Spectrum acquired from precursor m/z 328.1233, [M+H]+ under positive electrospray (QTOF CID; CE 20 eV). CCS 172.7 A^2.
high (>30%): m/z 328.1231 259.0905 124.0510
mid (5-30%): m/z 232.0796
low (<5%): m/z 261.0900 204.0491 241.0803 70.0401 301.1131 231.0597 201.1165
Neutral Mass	327.1154
Formula	C16H17N5OS
Smiles	O=C(CCn1cncn1)Nc1nc2c3c(ccc2s1)CCCC3
